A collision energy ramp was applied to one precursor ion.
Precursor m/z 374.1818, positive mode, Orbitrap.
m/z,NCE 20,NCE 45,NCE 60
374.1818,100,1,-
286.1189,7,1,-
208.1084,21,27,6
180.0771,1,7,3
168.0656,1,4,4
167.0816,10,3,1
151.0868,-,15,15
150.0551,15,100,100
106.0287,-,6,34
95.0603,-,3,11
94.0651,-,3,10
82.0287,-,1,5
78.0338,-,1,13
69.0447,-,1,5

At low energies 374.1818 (C18H24N5O4+) dominates the spectrum; 150.0551 (C8H8NO2+) does so at high energies.
The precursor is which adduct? [M+H]+
Interpreted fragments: 208.1084 C10H14N3O2+; 151.0868 C8H11N2O+; 150.0551 C8H8NO2+; 106.0287 C6H4NO+; 95.0603 C5H7N2+; 78.0338 C5H4N+
Deduce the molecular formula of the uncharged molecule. C18H23N5O4
Give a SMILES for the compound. Cn1c(N2CCC(NCc3cc4c(cn3)OCCO4)C2)cc(=O)n(C)c1=O
